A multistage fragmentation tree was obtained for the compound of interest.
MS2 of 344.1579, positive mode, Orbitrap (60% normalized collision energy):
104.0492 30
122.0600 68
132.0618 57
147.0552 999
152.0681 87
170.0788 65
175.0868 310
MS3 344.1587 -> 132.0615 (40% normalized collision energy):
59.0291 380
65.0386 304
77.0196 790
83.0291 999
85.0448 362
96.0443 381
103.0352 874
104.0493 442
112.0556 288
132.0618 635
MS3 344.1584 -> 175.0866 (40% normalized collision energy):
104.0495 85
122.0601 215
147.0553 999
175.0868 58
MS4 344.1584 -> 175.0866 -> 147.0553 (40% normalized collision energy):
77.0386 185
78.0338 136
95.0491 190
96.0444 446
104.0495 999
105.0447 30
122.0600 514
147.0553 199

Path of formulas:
C16H21F3N3O2+ -(C10H13FN2O2)-> C6H8F2N+
C16H21F3N3O2+ -(C6H10F3NO)-> C10H11N2O+ -(C2H4)-> C8H7N2O+
Anyone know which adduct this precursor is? [M+H]+
Which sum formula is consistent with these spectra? C16H20F3N3O2
Proper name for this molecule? N-(5-cyclobutylpyridin-2-yl)-4-hydroxy-4-(trifluoromethyl)piperidine-1-carboxamide
Deduced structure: O=C(Nc1ccc(C2CCC2)cn1)N1CCC(O)(C(F)(F)F)CC1
